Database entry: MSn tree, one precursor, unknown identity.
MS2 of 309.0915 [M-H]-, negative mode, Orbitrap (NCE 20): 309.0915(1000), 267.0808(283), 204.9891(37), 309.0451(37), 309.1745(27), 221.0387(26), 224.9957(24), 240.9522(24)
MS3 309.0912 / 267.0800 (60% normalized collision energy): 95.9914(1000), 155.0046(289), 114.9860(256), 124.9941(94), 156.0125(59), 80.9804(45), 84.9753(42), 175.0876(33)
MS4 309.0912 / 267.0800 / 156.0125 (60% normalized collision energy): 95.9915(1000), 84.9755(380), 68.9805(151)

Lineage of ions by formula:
C14H17N2O4S-, minus C2H2O gives C12H15N2O3S-, minus C6H9NO gives C6H6NO2S-
Q: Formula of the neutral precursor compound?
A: C14H18N2O4S
Q: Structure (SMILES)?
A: COC(=O)c1csc(NC(=O)C2(C)CCN(C(C)=O)C2)c1
